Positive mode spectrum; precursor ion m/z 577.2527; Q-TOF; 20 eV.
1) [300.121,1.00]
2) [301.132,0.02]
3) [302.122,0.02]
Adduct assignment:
[2M+Na]+
Molecular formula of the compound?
C15H19NO4
Fragmentation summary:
300.121 C15H19NNaO4+
